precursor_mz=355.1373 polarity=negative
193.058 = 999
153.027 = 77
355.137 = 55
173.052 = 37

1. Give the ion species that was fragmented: [M-H]-
2. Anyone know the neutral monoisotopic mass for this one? 356.1449
3. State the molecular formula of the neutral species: C19H18F2N4O
4. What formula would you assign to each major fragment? 193.058 C10H7F2N2-, 173.052 C10H6FN2-
5. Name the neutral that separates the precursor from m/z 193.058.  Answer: C9H10N2O
6. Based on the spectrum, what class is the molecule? Haloquinolines
7. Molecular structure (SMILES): Cc1cc(NC(=O)Nc2ccc(N(C)C)cc2)c2cc(F)cc(F)c2n1
8. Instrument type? Orbitrap ID-X
9. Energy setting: stepped or merged NCE 15/20/60
